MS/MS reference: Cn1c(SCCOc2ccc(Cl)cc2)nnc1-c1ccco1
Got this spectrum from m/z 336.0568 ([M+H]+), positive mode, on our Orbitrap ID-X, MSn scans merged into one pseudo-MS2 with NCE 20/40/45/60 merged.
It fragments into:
30-100%: 336.057 [C15H15ClN3O2S+]	182.038 [C7H8N3OS+]	181.030 [C7H7N3OS+]	108.044. 5-30%: 91.054 [C7H7+]	94.029	74.006	59.990	65.038 [C5H5+]	127.031 [C7H8Cl+]	81.033	93.021	155.026 [C8H8ClO+]	55.029	180.023 [C7H6N3OS+]	53.039.
